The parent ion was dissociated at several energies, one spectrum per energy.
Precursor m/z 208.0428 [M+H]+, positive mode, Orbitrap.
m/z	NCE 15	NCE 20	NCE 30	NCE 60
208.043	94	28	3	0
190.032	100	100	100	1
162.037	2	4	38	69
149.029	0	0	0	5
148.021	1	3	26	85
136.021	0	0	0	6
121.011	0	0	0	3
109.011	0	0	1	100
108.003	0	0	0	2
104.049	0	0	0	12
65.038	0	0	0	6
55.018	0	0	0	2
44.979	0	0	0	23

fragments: 190.032 C10H8NOS+, 162.037 C9H8NS+, 148.021 C8H6NS+
formula: C10H9NO2S
smiles: O=C(O)CCc1nc2ccccc2s1
